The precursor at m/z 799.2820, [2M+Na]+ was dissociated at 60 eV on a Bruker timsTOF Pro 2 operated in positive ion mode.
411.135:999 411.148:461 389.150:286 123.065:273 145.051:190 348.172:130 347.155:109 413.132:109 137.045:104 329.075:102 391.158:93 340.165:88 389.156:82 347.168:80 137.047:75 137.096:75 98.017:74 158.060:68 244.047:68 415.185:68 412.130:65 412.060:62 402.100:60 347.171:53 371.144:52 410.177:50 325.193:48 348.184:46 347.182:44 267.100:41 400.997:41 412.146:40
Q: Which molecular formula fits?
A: C20H24N2O4S
Q: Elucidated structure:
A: COc1ccccc1NS(=O)(=O)c1ccc(C(=O)N2CCCCCC2)cc1
Q: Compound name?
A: 4-(azepane-1-carbonyl)-N-(2-methoxyphenyl)benzene-1-sulfonamide
